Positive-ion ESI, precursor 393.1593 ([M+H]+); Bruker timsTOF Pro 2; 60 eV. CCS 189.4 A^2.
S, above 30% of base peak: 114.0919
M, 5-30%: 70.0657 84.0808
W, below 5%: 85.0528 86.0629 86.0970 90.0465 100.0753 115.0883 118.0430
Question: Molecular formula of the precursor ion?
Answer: C18H25N4O4S+
Question: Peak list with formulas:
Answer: 114.0919 C6H12NO+, 84.0808 C5H10N+, 70.0657 C4H8N+
Question: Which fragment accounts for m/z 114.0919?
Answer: C6H12NO+
Question: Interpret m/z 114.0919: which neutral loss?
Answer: C12H13N3O3S
Question: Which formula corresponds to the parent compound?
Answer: C18H24N4O4S
Question: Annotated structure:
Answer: c1cc(C(=O)Nc2cnn(CCN3CCOCC3)c2)ccc1CS(C)(=O)=O
